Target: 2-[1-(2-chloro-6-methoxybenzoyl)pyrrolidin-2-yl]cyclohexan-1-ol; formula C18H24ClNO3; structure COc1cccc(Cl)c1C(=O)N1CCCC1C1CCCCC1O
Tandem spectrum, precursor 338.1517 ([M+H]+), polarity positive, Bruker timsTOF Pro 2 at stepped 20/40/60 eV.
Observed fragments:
169.0064 <100%>
320.1424 <35%>
125.9878 <10%>
338.1529 <10%>
153.9824 <9%>
111.0005 <4%>
CCS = 172.8
